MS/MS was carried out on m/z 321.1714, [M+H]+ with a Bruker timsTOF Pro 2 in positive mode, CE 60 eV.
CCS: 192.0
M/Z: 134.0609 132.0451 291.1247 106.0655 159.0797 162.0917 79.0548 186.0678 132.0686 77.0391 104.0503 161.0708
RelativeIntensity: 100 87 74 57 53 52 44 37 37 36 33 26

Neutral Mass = 320.1637
Precursor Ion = C19H21N4O+
Fragments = 291.1247 C17H15N4O+, 162.0917 C10H12NO+, 134.0609 C8H8NO+, 132.0451 C8H6NO+, 106.0655 C7H8N+
Diagnostic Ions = 77.0391 = phenyl
Formula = C19H20N4O
Rdbe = 12
Groups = amide, aniline nitrogen, benzene ring, imidazole
Smiles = CCN(C)c1ccc(C(=O)Nc2cccc(-n3ccnc3)c2)cc1
